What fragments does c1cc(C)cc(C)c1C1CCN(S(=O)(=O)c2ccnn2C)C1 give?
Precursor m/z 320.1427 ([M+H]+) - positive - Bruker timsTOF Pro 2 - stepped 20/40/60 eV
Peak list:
81.045  20% = C4H5N2+
82.053  22% = C4H6N2+
83.060  17% = C4H7N2+
91.054  5% = C7H7+
97.040  9%
105.070  6% = C8H9+
119.086  14% = C9H11+
129.070  11% = C10H9+
131.084  8% = C10H11+
144.093  11% = C11H12+
145.007  44% = C4H5N2O2S+
147.022  5% = C4H7N2O2S+
159.117  60% = C12H15+
174.034  44%
214.065  6%
320.143  100% = C16H22N3O2S+
